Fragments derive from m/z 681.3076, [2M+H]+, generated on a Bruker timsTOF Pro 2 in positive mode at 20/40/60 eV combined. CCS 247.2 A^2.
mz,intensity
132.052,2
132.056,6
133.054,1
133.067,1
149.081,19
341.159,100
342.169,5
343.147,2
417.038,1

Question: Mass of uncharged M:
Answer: 340.1511
Question: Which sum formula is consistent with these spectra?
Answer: C16H19F3N4O
Question: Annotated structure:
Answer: O=C(CC1CCC(C(F)(F)F)CC1)NCc1nc2cccnc2[nH]1
